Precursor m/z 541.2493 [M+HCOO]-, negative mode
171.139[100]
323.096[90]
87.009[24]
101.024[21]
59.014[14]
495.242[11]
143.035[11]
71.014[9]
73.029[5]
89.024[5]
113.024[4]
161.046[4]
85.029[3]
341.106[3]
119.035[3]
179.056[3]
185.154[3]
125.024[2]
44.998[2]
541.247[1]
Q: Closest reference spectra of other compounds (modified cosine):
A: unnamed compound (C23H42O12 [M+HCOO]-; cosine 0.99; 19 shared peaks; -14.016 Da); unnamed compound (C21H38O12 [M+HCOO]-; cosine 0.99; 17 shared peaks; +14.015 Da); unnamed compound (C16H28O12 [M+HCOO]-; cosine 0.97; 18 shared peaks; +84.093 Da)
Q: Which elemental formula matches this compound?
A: C22H40O12
Q: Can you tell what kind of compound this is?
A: Saccharolipids
Q: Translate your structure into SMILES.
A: CC(C)CCCCCCC(=O)OCC1OC(OC2OC(CO)C(O)C(O)C2O)C(O)C(O)C1O
Q: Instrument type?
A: Orbitrap ID-X, MSn scans merged into one pseudo-MS2
Q: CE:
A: NCE 20/30/40/60 merged
